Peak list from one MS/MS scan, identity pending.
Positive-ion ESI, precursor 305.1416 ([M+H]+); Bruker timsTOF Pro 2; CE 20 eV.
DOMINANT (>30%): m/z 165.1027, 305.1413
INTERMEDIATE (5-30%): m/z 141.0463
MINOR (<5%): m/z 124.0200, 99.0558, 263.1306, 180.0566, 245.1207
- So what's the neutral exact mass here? 304.1336
- Key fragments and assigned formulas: 165.1027 C9H13N2O+, 141.0463 C6H6FN2O+, 124.0200 C6H3FNO+
- Which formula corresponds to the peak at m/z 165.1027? C9H13N2O+
- Suggest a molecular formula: C15H17FN4O2
- Substructure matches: amide; pyridine; aryl fluoride
- SMILES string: Cc1nnc(CC2CCC(NC(=O)c3ncccc3F)C2)o1
- Name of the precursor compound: 3-fluoro-N-[(1S,3R)-3-[(5-methyl-1,3,4-oxadiazol-2-yl)methyl]cyclopentyl]pyridine-2-carboxamide
